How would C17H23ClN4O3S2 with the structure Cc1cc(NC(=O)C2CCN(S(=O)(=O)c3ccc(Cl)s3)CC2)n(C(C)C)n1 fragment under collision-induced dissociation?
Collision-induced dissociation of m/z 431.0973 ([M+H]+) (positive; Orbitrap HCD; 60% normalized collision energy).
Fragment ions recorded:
m_z:81.0445; ab:23 / m_z:82.0649; ab:129 / m_z:83.0727; ab:25 / m_z:97.0632; ab:29 / m_z:98.0711; ab:878 /
m_z:104.9558; ab:40 / m_z:132.9507; ab:118 / m_z:152.0816; ab:28 / m_z:174.1025; ab:40 / m_z:180.9178; ab:1000 /
m_z:189.1133; ab:35 / m_z:200.0295; ab:35 / m_z:209.9445; ab:226 / m_z:263.9914; ab:73
